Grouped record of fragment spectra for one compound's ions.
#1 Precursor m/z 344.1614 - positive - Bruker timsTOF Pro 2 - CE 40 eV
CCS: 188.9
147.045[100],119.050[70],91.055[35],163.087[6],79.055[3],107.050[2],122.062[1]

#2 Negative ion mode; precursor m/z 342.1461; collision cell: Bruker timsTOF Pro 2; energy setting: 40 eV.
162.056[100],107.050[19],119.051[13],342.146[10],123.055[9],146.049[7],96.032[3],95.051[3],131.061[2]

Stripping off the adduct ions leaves 343.1541 from 344.1614 as [M+H]+; 343.1534 from 342.1461 as [M-H]-.
1. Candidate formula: C18H21N3O4
2. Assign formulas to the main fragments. from the [M+H]+ precursor, 163.087 C9H11N2O+, 147.045 C9H7O2+, 119.050 C8H7O+, 91.055 C7H7+
3. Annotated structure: Cc1noc(C2CC(O)C(CNC(=O)c3ccc4c(c3)COC4)C2)n1
